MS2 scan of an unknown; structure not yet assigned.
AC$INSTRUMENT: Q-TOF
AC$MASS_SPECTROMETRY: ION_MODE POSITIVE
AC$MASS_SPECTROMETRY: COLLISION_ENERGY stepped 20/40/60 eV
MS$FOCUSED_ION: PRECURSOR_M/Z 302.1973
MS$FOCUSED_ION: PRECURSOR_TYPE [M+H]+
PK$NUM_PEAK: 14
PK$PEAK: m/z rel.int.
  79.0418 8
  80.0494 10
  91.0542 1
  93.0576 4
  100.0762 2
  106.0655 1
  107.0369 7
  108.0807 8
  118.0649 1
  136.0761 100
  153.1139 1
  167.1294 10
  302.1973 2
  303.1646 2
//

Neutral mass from [M+H]+: 302.1973 - 1.0073 = 301.1900 Da.
10 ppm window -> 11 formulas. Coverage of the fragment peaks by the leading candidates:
C16H23N5O -0.8 ppm, 99%
C13H24FN5O2 -4.6 ppm, 98%
C14H28N3O2P -6.3 ppm, 98%
Result: C16H23N5O (-0.8 ppm, RDBE 8). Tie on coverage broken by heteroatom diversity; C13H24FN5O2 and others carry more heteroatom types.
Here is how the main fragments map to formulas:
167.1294 C8H15N4+, loss of C8H9NO
136.0761 C8H10NO+, loss of C8H14N4
108.0807 C7H10N+, loss of C9H14N4O
80.0494 C5H6N+, loss of C11H18N4O
79.0418 C5H5N+, loss of C11H19N4O
Our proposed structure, CCCc1[nH]ccc1C(=O)N1CCCC(Cn2ccnn2)C1, matches the formula C16H23N5O.
